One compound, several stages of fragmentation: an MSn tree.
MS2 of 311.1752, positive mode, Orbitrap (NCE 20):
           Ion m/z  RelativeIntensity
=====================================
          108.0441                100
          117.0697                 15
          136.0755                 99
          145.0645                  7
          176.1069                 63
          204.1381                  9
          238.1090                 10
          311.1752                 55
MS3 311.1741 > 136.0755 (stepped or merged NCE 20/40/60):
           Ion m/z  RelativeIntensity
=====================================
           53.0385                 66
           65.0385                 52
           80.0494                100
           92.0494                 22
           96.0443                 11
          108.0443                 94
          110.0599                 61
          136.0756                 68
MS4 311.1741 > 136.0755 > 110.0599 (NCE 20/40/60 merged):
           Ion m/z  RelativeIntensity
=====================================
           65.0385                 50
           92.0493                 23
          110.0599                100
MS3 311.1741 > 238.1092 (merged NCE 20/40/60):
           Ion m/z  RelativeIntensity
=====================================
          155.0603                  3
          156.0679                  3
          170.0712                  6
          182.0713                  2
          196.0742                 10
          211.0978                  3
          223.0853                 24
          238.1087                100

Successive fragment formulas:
C19H23N2O2+ -(C11H13NO)-> C8H10NO+ -(C2H2)-> C6H8NO+
C19H23N2O2+ -(C4H9O)-> C15H14N2O+
1. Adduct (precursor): [M+H]+
2. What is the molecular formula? C19H22N2O2
3. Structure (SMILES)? CCOc1ncccc1CN(C)C(=O)C1(c2ccccc2)CC1
4. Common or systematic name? N-[(2-ETHOXYPYRIDIN-3-YL)METHYL]-N-METHYL-1-PHENYLCYCLOPROPANE-1-CARBOXAMIDE
